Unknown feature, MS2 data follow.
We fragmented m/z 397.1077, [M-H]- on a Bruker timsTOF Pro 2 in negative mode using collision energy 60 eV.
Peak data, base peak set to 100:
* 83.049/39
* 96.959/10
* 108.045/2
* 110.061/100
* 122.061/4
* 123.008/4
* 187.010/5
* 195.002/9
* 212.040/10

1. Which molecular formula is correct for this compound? C17H22N2O7S
2. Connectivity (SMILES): COc1ccc(OC)c(S(=O)(=O)N2CCN(C(=O)C3(C(=O)O)CC3)CC2)c1
